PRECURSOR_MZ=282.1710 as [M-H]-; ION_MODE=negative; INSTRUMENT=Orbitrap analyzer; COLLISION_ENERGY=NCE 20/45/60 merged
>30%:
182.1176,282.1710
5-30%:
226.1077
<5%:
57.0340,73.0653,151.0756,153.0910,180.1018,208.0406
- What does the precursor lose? C4H8 (butene) to 226.1077; C5H8O2 (C5H8O2 (Boc group as isobutene + CO2)) to 182.1176
- Elemental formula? C15H25NO4
- How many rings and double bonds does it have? 4
- Can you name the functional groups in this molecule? carboxylic acid, carbamate
- Any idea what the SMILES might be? CC(C)(C)OC(=O)N1CC2(CCC(CC(=O)O)CC2)C1
